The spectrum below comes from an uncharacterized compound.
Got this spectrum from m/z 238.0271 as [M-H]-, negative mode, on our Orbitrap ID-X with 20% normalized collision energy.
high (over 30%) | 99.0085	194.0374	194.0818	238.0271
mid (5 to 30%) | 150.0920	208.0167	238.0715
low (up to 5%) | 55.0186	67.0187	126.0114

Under [M-H]-, neutral M equals 238.0271 + 1.0073 = 239.0344 Da.
Formula: C11H10ClNO3, -2.3 ppm, RDBE 7 (one of 10 candidates at 5 ppm).
Going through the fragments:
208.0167 C10H7ClNO2-, loss of formaldehyde (CH2O)
194.0374 C10H9ClNO-, loss of carbon dioxide (CO2)
126.0114 C6H5ClN-, loss of C5H4O3
99.0085 C4H3O3-, loss of C7H6ClN
Matched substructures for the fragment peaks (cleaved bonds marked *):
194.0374 *C1CC(=O)N(c2cccc(Cl)c2)C1
126.0114 *N(*)c1cccc(Cl)c1
99.0085 *C(=O)CC(*)C(=O)O
Output: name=1-(3-chlorophenyl)-5-oxopyrrolidine-3-carboxylic acid; formula=C11H10ClNO3; smiles=O=C(O)C1CC(=O)N(c2cccc(Cl)c2)C1
The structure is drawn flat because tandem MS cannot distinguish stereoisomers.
